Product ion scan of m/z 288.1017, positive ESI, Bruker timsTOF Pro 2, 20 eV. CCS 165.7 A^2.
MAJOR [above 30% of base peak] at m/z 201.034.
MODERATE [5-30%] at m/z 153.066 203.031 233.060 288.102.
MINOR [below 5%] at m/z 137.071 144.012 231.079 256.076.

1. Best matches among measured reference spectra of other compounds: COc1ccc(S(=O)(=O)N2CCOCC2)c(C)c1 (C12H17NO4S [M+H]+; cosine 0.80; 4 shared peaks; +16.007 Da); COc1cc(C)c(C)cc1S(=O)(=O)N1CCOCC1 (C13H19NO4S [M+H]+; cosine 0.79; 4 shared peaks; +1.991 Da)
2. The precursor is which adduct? [M+H]+
3. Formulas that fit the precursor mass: C11H17N3O4S (+1.6 ppm), C14H16F3NS (-3.9 ppm), C13H18ClNO4 (+6.9 ppm), C9H20ClFN3O2P (-7.5 ppm); 39 CHNOPSFCl formulas within 10 ppm
4. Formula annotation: C11H17N3O4S
5. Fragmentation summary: 201.034 C7H9N2O3S+
6. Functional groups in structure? amide, methoxy, sulfonamide
7. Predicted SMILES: CNC(=O)c1cc(S(=O)(=O)N2CC(OC)C2)cn1C
8. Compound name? 4-[(3-methoxyazetidin-1-yl)sulfonyl]-N,1-dimethyl-1H-pyrrole-2-carboxamide
